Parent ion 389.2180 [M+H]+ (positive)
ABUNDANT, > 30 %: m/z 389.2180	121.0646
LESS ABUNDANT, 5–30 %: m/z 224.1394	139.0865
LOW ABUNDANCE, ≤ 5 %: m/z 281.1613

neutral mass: 388.2111
formula: C20H28N4O4
rdbe: 9
smiles: COc1ccc(CNC(=O)CN2CCC(N3C(=O)OC4CNCC43)CC2)cc1
instrument: Orbitrap ID-X
collision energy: NCE 20
